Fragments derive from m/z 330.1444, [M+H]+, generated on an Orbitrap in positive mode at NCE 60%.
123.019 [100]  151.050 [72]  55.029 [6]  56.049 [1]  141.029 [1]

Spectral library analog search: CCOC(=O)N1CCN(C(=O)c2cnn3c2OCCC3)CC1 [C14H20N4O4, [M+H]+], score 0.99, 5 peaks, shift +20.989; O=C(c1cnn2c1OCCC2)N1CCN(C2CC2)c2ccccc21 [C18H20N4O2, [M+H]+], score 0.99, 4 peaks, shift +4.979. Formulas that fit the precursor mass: C17H19N3O4 (-1.3 ppm), C10H25ClN5O3P (-3.7 ppm), C16H22F2NO2P (+4.6 ppm), C10H24FN5O2S2 (+4.8 ppm); 24 CHNOPSFCl formulas within 5 ppm. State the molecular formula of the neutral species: C17H19N3O4. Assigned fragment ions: 151.050 C7H7N2O2+; 123.019 C5H3N2O2+; 55.029 C2H3N2+. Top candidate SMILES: c1ccccc1CC(NC(=O)c1cnn2c1OCCC2)C(=O)OC.
